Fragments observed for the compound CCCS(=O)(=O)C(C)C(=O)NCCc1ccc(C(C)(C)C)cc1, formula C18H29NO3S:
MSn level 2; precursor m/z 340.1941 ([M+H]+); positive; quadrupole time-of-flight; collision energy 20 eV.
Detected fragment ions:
ion 105.0702: 24; ion 160.1250: 2; ion 161.1328: 25; ion 284.1320: 100; ion 286.1304: 7; ion 340.1945: 16
